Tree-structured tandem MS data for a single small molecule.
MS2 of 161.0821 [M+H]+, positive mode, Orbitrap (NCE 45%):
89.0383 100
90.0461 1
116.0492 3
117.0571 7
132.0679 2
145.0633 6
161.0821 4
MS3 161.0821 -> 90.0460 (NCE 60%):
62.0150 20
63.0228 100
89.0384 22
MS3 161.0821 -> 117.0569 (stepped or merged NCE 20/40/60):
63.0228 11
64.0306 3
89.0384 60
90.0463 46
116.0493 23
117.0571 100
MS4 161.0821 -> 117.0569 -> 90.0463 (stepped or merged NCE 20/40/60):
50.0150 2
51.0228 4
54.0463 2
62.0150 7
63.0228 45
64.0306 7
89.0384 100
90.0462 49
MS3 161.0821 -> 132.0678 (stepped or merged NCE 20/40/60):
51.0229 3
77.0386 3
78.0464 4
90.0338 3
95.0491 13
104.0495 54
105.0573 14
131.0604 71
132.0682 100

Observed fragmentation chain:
C8H9N4+ -(H2N3)-> C8H7N+ -(CHN)-> C7H6+
C8H9N4+ -(HN2)-> C8H8N2+
- Which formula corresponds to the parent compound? C8H8N4
- Class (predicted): Diazanaphthalenes / Benzodiazines
- Proposed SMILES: NNc1nncc2ccccc12
- Title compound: hydralazine
